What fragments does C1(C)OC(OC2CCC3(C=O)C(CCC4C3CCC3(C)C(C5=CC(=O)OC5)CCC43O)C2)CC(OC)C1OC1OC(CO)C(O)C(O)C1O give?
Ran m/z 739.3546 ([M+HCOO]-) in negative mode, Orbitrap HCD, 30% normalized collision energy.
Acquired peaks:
59.0135 10
71.0135 95
73.0292 35
83.0135 10
85.0292 29
99.0086 14
101.0242 88
113.0243 66
143.0353 10
159.0300 24
161.0455 100
531.2988 26
